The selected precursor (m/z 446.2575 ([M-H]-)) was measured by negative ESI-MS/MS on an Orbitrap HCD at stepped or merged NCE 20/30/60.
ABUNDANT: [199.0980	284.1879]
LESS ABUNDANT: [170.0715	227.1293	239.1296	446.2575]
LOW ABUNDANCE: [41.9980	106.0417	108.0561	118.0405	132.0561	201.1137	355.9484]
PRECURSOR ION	C26H32N5O2-
FRAGMENTS	284.1879 C16H22N5-, 199.0980 C11H11N4-, 170.0715 C10H8N3-
FORMULA	C26H33N5O2
RDBE	13
CLASS	Benzenoids > Benzene and substituted derivatives
SMILES	CCOc1ccc(CC(=O)N2CCC3(CC2)Nc2cccnc2N=C3NC2CCCC2)cc1
NAME	1-[3'-(CYCLOPENTYLAMINO)-1'H-SPIRO[PIPERIDINE-4,2'-PYRIDO[2,3-B]PYRAZIN]-1-YL]-2-(4-ETHOXYPHENYL)ETHAN-1-ONE
